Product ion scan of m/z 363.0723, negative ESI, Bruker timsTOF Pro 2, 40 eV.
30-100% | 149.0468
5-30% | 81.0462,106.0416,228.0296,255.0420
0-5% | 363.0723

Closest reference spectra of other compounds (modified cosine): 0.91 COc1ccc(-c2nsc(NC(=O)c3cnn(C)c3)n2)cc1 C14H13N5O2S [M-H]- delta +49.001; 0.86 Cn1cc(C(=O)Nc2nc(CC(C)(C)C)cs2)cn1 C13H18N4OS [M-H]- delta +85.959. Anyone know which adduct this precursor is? [M-H]-. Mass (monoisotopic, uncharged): 364.0806. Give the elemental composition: C16H14F2N4O2S. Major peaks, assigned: 255.0420 C11H9F2N2OS-, 228.0296 C10H8F2NOS-, 81.0462 C4H5N2-. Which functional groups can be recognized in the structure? amide, benzene ring, pyrazole, thiazole. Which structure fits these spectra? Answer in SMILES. Cc1sc(NC(=O)c2cnn(C)c2)nc1-c1ccc(OC(F)F)cc1.
